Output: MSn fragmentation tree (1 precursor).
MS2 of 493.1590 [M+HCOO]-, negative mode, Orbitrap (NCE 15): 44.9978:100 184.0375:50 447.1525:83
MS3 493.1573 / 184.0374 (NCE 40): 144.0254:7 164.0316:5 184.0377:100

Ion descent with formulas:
C24H24F3N2O6-, minus C15H19NO6 gives C9H5F3N-
Question: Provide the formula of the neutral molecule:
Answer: C23H23F3N2O4
Question: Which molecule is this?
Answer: TG6-10-1
Question: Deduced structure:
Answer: C(=CC(=O)NCCn1c(C(F)(F)F)cc2ccccc21)c1cc(OC)c(OC)c(OC)c1
